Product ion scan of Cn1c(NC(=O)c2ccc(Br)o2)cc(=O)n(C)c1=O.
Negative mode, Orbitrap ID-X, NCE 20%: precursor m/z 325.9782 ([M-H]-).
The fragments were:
+++ (above 30% of base peak): 78.9183,325.9774
++ (5-30%): 246.0511,268.9558
+ (below 5%): 65.9979,189.0297
